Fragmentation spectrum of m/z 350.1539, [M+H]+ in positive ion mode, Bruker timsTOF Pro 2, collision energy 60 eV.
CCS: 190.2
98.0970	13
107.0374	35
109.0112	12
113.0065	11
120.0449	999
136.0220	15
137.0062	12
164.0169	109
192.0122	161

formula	C17H23N3O3S
fragments	192.0122 C9H6NO2S+; 164.0169 C8H6NOS+; 120.0449 C7H6NO+
smiles	Cc1ccc(-c2nc(C(=O)N3CCC(N(C)CCO)C3C)cs2)o1
